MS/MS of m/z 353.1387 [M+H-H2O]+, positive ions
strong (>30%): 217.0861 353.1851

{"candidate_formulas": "C9H20ClF5N8 (+0.1 ppm), C12H24FN4O6P (+0.6 ppm), C21H22O6 (+0.9 ppm); 44 CHNOPSFCl formulas within 5 ppm", "formula": "C21H22O6", "instrument": "Orbitrap ID-X", "collision_energy": "30% (normalized)"}
